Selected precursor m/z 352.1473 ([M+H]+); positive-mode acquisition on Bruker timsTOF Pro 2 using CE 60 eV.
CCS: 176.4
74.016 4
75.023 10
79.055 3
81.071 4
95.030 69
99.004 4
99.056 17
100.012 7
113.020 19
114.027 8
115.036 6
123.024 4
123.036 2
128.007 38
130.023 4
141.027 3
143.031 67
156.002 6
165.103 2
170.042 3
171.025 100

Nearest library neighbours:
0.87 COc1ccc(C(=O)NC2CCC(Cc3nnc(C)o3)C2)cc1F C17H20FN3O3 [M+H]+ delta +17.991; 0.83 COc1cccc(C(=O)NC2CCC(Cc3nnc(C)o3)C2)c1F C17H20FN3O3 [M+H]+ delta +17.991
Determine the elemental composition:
C17H19F2N3O3
Precursor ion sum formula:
C17H20F2N3O3+
Give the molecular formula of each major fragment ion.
171.025 C8H5F2O2+, 143.031 C7H5F2O+, 115.036 C6H5F2+, 114.027 C6H4F2+, 113.020 C6H3F2+, 100.012 C5H2F2+, 99.056 C4H7N2O+, 95.030 C6H4F+
Groups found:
amide, methoxy, benzene ring, aryl fluoride
Putative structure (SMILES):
COc1ccc(F)c(C(=O)NC2CCC(Cc3nnc(C)o3)C2)c1F
